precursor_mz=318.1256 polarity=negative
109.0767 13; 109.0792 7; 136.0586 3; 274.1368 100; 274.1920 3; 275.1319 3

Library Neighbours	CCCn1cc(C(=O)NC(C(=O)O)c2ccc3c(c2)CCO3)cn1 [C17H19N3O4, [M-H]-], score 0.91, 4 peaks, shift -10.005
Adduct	[M-H]-
Formula	C16H18FN3O3
Fragments	136.0586 C8H7FN-; 109.0767 C6H9N2-
Groups	carboxylic acid; amide; benzene ring; pyrazole; aryl fluoride
Smiles	Cc1cc(C(NC(=O)c2c(C)nn(C)c2C)C(=O)O)ccc1F
Instrument	Bruker timsTOF Pro 2
Collision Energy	stepped 20/40 eV
Ccs	182.6
